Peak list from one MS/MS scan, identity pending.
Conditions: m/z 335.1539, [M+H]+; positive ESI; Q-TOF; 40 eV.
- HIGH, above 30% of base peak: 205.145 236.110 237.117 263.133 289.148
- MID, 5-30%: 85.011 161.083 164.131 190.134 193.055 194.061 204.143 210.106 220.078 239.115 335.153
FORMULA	C16H22N4O2S
SMILES	O=C1OC(C)CC1Sc1nc2nc(C)c(CCCC)c(C)n2n1
NAME	3-({6-butyl-5,7-dimethyl-[1,2,4]triazolo[1,5-a]pyrimidin-2-yl}sulfanyl)-5-methyloxolan-2-one
